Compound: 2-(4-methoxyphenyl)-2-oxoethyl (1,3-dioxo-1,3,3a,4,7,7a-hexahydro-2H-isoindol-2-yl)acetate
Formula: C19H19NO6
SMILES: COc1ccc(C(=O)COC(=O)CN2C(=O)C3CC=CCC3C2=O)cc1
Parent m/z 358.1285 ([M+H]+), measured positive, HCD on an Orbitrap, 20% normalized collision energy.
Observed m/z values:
mz,intensity,formula
79.054,4,C6H7+
121.065,2,C8H9O+
164.071,77,C9H10NO2+
182.081,100,C9H12NO3+
192.066,86,C10H10NO3+
358.128,2,C19H20NO6+
